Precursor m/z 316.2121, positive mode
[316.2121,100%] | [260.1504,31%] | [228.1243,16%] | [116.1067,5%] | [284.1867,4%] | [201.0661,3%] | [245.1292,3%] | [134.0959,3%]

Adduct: [M+H]+
Candidate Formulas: C12H25F4N5 (+0.7 ppm), C17H33NS2 (-2.0 ppm), C17H25N5O (-3.4 ppm), C9H27ClFN9 (-4.4 ppm); 5 CHNOPSFCl formulas within 5 ppm
Formula: C17H25N5O
Fragments: 284.1867 C16H22N5+; 260.1504 C13H18N5O+; 228.1243 C12H14N5+; 116.1067 C6H14NO+
Neutral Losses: CH4O (methanol) to 284.1867; C4H8 (butene) to 260.1504
Smiles: COC1CCN(c2nnc(-c3ccccn3)n2CC(C)C)CC1
Instrument: Orbitrap ID-X
Collision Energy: NCE 20
